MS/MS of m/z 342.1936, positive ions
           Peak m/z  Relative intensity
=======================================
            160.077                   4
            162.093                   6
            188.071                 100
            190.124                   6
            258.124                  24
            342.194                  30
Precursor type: [M+H]+
Which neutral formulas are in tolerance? C18H23N5O2 (+3.4 ppm), C13H29FN3O4P (-4.8 ppm), C15H24F5N3 (-8.0 ppm), C12H28FN5O3S (-9.9 ppm); 31 CHNOPSFCl formulas within 10 ppm
What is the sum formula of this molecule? C18H23N5O2
Annotate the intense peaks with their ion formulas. 258.124 C14H16N3O2+
Compound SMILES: CCc1c(C(=O)NCC(C)C#N)nnn1-c1ccc(OC(C)C)cc1
Which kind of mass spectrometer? Bruker timsTOF Pro 2
CE: 20 eV
CCS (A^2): 190.7
